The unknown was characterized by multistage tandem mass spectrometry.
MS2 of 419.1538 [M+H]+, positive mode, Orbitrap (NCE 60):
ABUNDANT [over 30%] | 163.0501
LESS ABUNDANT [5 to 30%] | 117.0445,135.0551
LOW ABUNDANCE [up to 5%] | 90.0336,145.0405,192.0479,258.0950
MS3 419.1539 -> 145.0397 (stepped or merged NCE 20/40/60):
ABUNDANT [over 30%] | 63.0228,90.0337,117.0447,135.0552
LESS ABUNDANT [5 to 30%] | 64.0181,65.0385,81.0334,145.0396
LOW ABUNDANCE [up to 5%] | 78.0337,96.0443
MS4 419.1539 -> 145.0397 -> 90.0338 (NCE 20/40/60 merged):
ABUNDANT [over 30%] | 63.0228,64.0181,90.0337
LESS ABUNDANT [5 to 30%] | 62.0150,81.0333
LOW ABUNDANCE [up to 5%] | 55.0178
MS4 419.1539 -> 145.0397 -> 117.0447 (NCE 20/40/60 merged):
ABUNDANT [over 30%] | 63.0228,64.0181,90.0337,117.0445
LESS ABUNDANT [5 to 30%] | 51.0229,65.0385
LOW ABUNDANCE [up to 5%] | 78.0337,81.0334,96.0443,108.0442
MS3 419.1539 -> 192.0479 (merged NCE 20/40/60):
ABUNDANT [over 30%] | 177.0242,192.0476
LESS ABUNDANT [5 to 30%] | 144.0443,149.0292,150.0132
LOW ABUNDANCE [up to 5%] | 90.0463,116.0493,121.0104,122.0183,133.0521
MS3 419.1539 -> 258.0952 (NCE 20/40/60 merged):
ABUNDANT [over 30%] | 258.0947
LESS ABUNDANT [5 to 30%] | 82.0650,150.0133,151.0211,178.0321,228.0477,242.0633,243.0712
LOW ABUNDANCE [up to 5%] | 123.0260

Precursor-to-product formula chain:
C23H23N4O2S+ -(C15H18N2OS)-> C8H5N2O+ -(C2HNO)-> C6H4N+
C23H23N4O2S+ -(C15H18N2OS)-> C8H5N2O+ -(CO)-> C7H5N2+
C23H23N4O2S+ -(C13H13N3O)-> C10H10NOS+
C23H23N4O2S+ -(C8H7N3O)-> C15H16NOS+
1. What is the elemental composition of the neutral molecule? C23H22N4O2S
2. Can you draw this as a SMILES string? COc1ccccc1-c1csc(C2CCN(C(=O)c3cn4ccccc4n3)CC2)n1
